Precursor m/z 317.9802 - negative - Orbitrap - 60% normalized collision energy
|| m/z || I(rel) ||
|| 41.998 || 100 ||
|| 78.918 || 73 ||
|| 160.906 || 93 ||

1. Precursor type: [M-H]-
2. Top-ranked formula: C11H14BrNO3S
3. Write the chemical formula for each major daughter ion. 41.998 CNO-
4. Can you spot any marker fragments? 41.998 = cyanate
5. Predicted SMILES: O=C(NCC1(O)CCOCC1)c1cc(Br)cs1
